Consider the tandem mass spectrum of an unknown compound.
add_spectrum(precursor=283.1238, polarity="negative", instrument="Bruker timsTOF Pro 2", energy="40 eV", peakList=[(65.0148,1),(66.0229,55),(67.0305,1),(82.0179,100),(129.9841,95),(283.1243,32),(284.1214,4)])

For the [M-H]- case the neutral comes to 283.1238 + 1.0073 = 284.1311 Da.
Elemental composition C12H20N4O2S (+1.3 ppm, RDBE 5), picked from 25 formulas within 10 ppm.
Breaking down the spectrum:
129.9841 C3H2N2O2S-, loss of C9H17N2
66.0229 C3H2N2-, loss of C9H17N2O2S
Substructures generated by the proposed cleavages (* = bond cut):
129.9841 *S(=O)(=O)c1ncc[nH]1
66.0229 *c1ncc[nH]1
Record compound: 1'-(1H-imidazole-2-sulfonyl)-5'-methyl-1,3'-bipyrrolidine [C12H20N4O2S] CC1CC(N2CCCC2)CN1S(=O)(=O)c1ncc[nH]1
